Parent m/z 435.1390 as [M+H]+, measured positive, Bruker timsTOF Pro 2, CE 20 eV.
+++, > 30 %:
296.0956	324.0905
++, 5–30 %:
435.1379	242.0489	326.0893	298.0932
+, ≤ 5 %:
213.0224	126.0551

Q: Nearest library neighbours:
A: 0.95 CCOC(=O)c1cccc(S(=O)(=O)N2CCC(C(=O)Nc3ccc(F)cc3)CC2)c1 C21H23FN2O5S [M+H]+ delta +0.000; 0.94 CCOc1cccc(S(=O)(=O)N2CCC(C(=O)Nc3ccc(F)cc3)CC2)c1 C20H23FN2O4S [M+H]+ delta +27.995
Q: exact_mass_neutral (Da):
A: 434.1312
Q: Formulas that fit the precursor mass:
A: C21H23FN2O5S (+1.3 ppm), C18H31Cl2F2O3P (-8.9 ppm), C11H25ClFN8O5P (-9.4 ppm); 251 CHNOPSFCl formulas within 10 ppm
Q: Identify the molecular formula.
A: C21H23FN2O5S
Q: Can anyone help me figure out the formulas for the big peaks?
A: 324.0905 C15H18NO5S+; 296.0956 C14H18NO4S+
Q: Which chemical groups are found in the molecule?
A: ester; amide; methoxy; sulfonamide; benzene ring; piperidine; aryl fluoride
Q: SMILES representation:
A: COC(=O)Cc1ccc(S(=O)(=O)N2CCC(C(=O)Nc3ccc(F)cc3)CC2)cc1
Q: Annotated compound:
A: methyl 2-[4-({4-[(4-fluorophenyl)carbamoyl]piperidin-1-yl}sulfonyl)phenyl]acetate
